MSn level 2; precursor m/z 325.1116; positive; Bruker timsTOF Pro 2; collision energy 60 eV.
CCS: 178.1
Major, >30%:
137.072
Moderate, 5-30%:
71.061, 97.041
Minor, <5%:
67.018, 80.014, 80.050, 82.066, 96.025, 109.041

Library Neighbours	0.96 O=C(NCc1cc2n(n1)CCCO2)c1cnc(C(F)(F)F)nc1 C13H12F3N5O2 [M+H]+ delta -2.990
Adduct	[M+H]+
Neutral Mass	324.1034
Candidate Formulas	C9H17F5N4OS (0.0 ppm), C14H14F2N4O3 (+2.9 ppm), C11H18ClF5N2O (+4.8 ppm), C9H15ClF2N8O (+5.5 ppm), C22H13FN2 (-6.0 ppm); 62 CHNOPSFCl formulas within 10 ppm
Formula	C14H14F2N4O3
Fragments	80.014 C4H2NO+
Rdbe	9
Groups	amide, pyridine, pyrazole
Smiles	O=C(NCc1cc2n(n1)CCCO2)c1ccnc(OC(F)F)c1
